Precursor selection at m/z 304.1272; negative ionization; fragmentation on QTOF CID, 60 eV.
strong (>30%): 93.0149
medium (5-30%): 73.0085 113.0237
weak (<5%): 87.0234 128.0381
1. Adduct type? [M-H]-
2. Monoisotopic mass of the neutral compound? 305.1340
3. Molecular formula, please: C16H17F2N3O
4. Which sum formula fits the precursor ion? C16H16F2N3O-
5. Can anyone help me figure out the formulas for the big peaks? 128.0381 C8H4N2-, 93.0149 C6H2F-, 87.0234 C7H3-, 73.0085 C6H-
6. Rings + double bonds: 9
7. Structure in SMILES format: CC(NCC(=O)NCc1cc(F)cc(F)c1)c1ccncc1
